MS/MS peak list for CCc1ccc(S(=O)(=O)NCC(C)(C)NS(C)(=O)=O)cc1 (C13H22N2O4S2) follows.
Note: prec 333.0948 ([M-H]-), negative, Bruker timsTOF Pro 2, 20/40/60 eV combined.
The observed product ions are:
78.973 / 13 [HNO2S-]
79.981 / 5 [H2NO2S-]
93.997 / 27 [CH4NO2S-]
120.082 / 13
184.044 / 100 [C8H10NO2S-]
255.118 / 15 [C12H19N2O2S-]
333.095 / 34 [C13H21N2O4S2-]
